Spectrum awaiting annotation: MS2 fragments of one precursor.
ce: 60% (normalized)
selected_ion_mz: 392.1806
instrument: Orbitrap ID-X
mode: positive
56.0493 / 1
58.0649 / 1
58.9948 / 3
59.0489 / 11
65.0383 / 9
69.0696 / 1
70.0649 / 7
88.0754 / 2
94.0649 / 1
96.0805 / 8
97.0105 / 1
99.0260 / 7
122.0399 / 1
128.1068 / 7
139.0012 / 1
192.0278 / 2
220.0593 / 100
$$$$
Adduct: [M+H]+
Fragments: 220.0593 C12H11FNS+, 65.0383 C5H5+, 59.0489 C3H7O+
Formula: C20H26FN3O2S
Rdbe: 9
Groups: amide; methoxy; tertiary amine; benzene ring; pyrrolidine; thiazole; aryl fluoride
Smiles: COCCN1CCC(NC(=O)C(C)(C)c2csc(-c3ccccc3F)n2)C1
